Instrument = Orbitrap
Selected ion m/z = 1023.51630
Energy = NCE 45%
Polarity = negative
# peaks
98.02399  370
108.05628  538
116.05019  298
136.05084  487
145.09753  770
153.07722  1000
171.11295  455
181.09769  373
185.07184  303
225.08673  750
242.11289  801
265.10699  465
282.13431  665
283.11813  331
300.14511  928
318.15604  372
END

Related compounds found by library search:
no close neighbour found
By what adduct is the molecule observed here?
[M-H]-
Which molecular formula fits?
C50H68N14O10
Precursor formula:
C50H67N14O10-
Give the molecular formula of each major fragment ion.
116.05019 C8H6N-
Class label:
Carboxylic acids and derivatives / Amino acids, peptides, and analogues
2D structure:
CCCCC(NC(C)=O)C(=O)NC1CC(=O)NCCCCC(C(=O)O)NC(=O)C(Cc2c[nH]c3ccccc23)NC(=O)C(CCCN=C(N)N)NC(=O)C(Cc2ccccc2)NC(=O)C(Cc2cnc[nH]2)NC1=O
Name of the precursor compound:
Bremelanotide
